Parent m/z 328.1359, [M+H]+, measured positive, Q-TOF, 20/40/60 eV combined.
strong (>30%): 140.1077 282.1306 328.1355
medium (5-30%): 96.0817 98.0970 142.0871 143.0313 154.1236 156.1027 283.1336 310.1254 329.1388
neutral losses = CH2O2 (formic acid (or H2O + CO)) to 282.1306
formula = C16H19F2NO4
smiles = O=C(O)CC1CCCN(C(=O)COc2ccc(F)cc2F)CC1
